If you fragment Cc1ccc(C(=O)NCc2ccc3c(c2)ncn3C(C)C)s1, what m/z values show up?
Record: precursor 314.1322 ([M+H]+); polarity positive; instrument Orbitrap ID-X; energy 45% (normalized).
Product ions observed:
119.0598: 3; 125.0051: 4; 131.0599: 100; 143.0600: 8; 155.0486: 12; 173.1069: 5; 272.0854: 39; 314.1305: 4
